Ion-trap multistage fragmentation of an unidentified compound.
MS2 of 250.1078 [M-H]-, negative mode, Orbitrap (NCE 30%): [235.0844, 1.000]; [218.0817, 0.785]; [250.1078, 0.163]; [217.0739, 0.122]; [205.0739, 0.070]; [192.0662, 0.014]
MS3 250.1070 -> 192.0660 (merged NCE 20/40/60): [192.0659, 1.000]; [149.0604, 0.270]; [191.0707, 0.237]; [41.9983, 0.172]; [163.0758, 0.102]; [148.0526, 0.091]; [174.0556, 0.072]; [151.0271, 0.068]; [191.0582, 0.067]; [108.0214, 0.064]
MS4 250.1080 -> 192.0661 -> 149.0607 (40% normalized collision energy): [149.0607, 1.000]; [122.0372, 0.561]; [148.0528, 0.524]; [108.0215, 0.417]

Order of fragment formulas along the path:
C13H16NO4- -(C3H6O)-> C10H10NO3- -(CHNO)-> C9H9O2-
{"formula": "C13H17NO4", "name": "Alibendol", "smiles": "C=CCc1cc(OC)c(O)c(C(=O)NCCO)c1"}
